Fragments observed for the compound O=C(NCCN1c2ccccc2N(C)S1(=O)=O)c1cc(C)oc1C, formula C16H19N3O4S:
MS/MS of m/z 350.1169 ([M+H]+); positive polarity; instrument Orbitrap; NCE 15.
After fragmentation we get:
strong (>30%): 123.0435
medium (5-30%): 97.0643 147.0911 350.1165
weak (<5%): 166.0858 174.1023 190.0971
